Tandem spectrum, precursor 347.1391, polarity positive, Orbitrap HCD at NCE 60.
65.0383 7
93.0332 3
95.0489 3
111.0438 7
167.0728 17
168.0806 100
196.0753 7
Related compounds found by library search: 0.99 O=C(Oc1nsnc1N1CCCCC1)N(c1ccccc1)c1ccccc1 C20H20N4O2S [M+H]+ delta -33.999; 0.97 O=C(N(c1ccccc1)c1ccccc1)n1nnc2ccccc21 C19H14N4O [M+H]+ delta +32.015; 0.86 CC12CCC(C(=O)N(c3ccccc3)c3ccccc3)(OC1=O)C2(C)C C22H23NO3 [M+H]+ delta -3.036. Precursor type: [M+H]+. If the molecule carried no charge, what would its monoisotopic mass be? 346.1317. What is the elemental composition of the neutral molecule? C21H18N2O3. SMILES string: CC(=O)Nc1cccc(OC(=O)N(c2ccccc2)c2ccccc2)c1.
